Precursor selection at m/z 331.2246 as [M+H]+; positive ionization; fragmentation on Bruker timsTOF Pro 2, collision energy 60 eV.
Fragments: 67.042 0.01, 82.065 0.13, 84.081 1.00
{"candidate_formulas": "C9H28ClFN10 (+0.7 ppm), C17H26N6O (+1.6 ppm), C15H31N4O2P (-3.5 ppm), C16H30N2O5 (+5.6 ppm), C19H32F2S (-5.9 ppm); 17 CHNOPSFCl formulas within 10 ppm", "formula": "C17H26N6O", "fragments": "84.081 C5H10N+; 82.065 C5H8N+", "smiles": "CN1CCCC1C(=O)N1CCN(c2cc(NC3CC3)ncn2)CC1"}
